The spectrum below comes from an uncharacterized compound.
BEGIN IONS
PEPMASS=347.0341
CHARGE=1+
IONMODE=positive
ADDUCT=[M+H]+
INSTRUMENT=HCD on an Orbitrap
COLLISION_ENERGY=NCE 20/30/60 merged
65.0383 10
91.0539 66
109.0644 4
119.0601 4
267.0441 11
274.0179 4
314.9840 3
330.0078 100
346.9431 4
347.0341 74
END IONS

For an [M+H]+ ion, the uncharged species has mass 347.0341 - 1.0073 = 346.0268 Da.
5 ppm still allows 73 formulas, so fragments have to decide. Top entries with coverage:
C12H11FN2O7S -0.8 ppm, 100%
C8H7F5N6O2S -0.9 ppm, 100%
C7H10Cl2F2N8O2 -1.0 ppm, 100%
C17H12Cl2N2O2 -2.2 ppm, 100%
Tied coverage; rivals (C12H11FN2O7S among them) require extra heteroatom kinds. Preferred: C17H12Cl2N2O2, -2.2 ppm, RDBE 12.
With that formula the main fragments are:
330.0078 C17H10Cl2NO2+, loss of ammonia (H3N)
314.9840 C16H7Cl2NO2+, loss of CH6N
274.0179 C15H10Cl2N+, loss of C2H3NO2
91.0539 C7H7+, loss of C10H6Cl2N2O2
Explained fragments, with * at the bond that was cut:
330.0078 *C(=O)c1cc2cc(Cl)cc(Cl)c2oc1=Nc1ccc(C)cc1
314.9840 *C(=O)c1cc2cc(Cl)cc(Cl)c2oc1=Nc1ccc(*)cc1
91.0539 *c1ccc(C)cc1
Hence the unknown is Cc1ccc(N=c2oc3c(Cl)cc(Cl)cc3cc2C(N)=O)cc1, corresponding to C17H12Cl2N2O2.
